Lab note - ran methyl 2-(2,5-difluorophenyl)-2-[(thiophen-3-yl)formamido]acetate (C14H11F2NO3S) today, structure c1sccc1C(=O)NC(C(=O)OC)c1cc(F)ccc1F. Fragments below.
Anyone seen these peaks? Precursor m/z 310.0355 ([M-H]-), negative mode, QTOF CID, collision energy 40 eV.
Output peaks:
93.0143;23 = C6H2F- | 113.0203;45 = C6H3F2- | 182.0404;18 | 194.0058;31 = C9H2F2NO2- | 213.0043;29 | 214.0128;100 = C12H5FNS- | 217.0331;17 | 234.0187;85 = C12H6F2NS-
Collision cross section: 168.8
